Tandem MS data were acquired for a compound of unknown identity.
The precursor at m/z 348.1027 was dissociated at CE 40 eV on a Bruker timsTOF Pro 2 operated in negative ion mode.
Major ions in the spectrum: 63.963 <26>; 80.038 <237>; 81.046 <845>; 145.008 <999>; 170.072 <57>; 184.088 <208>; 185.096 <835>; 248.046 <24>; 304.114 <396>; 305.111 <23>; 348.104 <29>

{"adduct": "[M-H]-", "formula": "C16H19N3O4S", "smiles": "c1cnn(C)c1S(=O)(=O)N1CC(CCC(=O)O)Cc2ccccc21"}
